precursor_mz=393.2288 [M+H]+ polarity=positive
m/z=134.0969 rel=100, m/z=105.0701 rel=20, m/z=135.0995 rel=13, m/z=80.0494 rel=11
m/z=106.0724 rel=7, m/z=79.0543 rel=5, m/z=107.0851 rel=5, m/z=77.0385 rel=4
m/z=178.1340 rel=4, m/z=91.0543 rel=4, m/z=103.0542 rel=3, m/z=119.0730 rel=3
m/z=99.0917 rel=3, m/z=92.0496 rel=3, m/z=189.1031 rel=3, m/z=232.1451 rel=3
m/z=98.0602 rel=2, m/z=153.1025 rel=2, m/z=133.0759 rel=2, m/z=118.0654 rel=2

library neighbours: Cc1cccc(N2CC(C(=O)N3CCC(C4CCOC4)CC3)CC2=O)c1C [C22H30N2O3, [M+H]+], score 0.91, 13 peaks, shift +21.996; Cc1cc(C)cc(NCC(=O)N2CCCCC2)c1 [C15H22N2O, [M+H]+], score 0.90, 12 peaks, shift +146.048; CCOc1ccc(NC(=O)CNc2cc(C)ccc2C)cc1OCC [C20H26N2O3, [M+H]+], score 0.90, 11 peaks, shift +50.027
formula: C23H28N4O2
rdbe: 12
smiles: Cc1cccc(N2CC(C(=O)N3CCN(Cc4ccncc4)CC3)CC2=O)c1C
instrument: Bruker timsTOF Pro 2
collision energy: 60 eV
ccs: 191.9
